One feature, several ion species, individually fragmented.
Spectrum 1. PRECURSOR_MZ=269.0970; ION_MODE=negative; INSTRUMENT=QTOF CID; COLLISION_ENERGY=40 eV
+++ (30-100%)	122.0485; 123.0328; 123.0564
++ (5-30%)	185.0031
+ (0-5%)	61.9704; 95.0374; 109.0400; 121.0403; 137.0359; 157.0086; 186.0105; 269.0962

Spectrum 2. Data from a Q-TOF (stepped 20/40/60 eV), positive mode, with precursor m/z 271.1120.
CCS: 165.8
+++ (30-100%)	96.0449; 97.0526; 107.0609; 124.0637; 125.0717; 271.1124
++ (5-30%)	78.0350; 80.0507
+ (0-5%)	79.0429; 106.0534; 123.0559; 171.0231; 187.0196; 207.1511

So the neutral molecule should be 270.1043 from 269.0970 as [M-H]-, 270.1047 from 271.1120 as [M+H]+.
{"formula": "C12H18N2O3S", "fragments": "from the [M-H]- precursor, 186.0105 C6H6N2O3S-; 185.0031 C6H5N2O3S-; 123.0564 C6H7N2O-; 122.0485 C6H6N2O-", "smiles": "C1(C)(CCS(=O)(=O)Nc2c[nH]c(=O)c(C)c2)CC1", "name": "N-(5-methyl-6-oxo-1,6-dihydropyridin-3-yl)-2-(1-methylcyclopropyl)ethane-1-sulfonamide"}
